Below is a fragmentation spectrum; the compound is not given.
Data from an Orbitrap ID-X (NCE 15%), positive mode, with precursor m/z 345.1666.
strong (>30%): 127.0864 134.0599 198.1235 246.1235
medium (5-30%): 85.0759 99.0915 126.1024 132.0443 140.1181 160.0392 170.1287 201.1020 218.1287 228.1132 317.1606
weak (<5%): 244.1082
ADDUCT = [M+H]+
FORMULA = C16H20N6O3
SMILES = CCNC(=O)N1CCN(C(=O)Cn2nnc3ccccc3c2=O)CC1
NAME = N-ethyl-4-[2-(4-oxo-3,4-dihydro-1,2,3-benzotriazin-3-yl)acetyl]piperazine-1-carboxamide
